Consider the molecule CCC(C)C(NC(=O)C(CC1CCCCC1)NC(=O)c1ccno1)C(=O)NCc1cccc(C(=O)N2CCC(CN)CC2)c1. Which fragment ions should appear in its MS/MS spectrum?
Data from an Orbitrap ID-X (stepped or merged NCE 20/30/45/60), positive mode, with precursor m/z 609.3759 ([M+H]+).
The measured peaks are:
pic 69.0699 intensité 10 = C5H9+
pic 86.0964 intensité 90 = C5H12N+
pic 96.0808 intensité 40 = C6H10N+
pic 119.0493 intensité 46 = C8H7O+
pic 134.0602 intensité 36 = C8H8NO+
pic 214.1233 intensité 24 = C14H16NO+
pic 231.1499 intensité 37 = C14H19N2O+
pic 248.1764 intensité 100 = C14H22N3O+
